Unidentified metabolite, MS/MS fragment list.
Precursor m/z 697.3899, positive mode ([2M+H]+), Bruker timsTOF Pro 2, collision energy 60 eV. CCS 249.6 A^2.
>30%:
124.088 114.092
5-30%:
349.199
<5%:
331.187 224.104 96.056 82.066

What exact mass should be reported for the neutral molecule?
348.1910
What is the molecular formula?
C16H24N6O3
Proposed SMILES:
CCn1nc(C)c(CNC(=O)c2coc(CN3CCC(OC)C3)n2)n1
